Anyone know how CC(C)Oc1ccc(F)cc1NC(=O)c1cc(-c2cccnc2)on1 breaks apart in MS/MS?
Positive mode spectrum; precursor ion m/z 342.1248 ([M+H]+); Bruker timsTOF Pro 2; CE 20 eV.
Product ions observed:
Strong [30-100%]: 147.0558 / 342.1261. Medium [5-30%]: 283.0763 / 299.0712. Weak [0-5%]: 252.0776.
